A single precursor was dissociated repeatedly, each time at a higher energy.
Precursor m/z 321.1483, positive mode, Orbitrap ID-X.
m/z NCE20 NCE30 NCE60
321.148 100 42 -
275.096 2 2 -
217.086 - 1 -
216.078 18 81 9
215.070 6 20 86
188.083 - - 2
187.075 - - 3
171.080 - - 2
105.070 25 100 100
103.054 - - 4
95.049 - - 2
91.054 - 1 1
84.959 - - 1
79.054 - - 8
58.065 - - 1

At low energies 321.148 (C21H21O3+) dominates the spectrum; 105.070 (C8H9+) does so at high energies.
ADDUCT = [M+H]+
FRAGMENTS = 216.078 C13H12O3+, 215.070 C13H11O3+, 105.070 C8H9+
FORMULA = C21H20O3
SMILES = Cc1cccc(COc2cc(C)cc3oc(=O)c4c(c23)CCC4)c1
